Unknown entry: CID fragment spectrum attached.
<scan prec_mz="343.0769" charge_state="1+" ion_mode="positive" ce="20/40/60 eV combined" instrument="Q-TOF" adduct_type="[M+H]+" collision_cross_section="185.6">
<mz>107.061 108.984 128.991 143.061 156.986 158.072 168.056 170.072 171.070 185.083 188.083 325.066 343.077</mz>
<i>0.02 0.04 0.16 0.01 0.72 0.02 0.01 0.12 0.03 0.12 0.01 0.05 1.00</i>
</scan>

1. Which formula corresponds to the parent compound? C17H12ClFN4O
2. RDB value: 13
3. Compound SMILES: c1ccnc(Nc2ccc(NC(=O)c3c(F)cccc3Cl)cc2)n1
